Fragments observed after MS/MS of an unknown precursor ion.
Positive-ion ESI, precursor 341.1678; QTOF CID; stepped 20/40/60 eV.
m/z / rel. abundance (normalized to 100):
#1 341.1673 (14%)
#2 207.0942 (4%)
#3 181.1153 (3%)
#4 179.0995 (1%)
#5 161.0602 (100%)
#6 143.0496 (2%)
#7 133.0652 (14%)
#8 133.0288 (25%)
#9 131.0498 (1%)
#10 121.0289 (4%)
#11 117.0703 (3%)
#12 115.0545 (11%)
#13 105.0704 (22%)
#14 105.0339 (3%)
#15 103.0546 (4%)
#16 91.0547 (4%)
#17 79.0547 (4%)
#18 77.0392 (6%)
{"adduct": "[M+H]+", "formula": "C17H22F2N2O3", "smiles": "C=CCOc1ccccc1C(=O)N1CCN(CC(F)(F)CO)CC1"}
